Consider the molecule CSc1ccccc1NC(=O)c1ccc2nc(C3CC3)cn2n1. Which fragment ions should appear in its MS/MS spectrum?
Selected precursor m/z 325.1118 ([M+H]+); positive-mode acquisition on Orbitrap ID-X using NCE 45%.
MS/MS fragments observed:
big peaks: m/z 94.0650 [C6H8N+], 138.0372 [C7H8NS+], 151.0086 [C7H5NOS+], 160.0870 [C9H10N3+], 166.0323 [C8H8NOS+]
mid-size peaks: m/z 132.0556 [C7H6N3+], 150.0008 [C7H4NOS+], 325.1122 [C17H17N4OS+]
